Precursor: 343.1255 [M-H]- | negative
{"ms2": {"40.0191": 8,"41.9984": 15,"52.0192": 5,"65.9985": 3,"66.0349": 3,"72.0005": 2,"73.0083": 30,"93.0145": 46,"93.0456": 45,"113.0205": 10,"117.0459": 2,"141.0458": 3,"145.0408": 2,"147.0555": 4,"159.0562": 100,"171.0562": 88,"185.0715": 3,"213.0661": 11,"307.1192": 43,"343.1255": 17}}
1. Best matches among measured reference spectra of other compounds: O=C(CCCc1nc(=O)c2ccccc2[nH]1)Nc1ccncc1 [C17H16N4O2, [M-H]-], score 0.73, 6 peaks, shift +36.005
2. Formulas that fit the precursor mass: C15H27Cl2FO3 (+1.9 ppm), C12H26FN2O4PS (-2.1 ppm), C19H18F2N2O2 (-2.5 ppm), C10H20F3N6O2P (-2.8 ppm), C10H20N10S2 (+4.1 ppm); 36 CHNOPSFCl formulas within 5 ppm
3. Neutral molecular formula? C19H18F2N2O2
4. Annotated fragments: 213.0661 C12H9N2O2-, 113.0205 C6H3F2-, 93.0145 C6H2F-, 73.0083 C6H-, 41.9984 CNO-
5. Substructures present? amide, lactam, benzene ring, aryl fluoride
6. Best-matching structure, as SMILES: Cc1ccc(N2CCC(NC(=O)c3cc(F)cc(F)c3)C2=O)cc1C
7. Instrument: Orbitrap ID-X, MSn scans merged into one pseudo-MS2
8. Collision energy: stepped or merged NCE 20/40/45/60
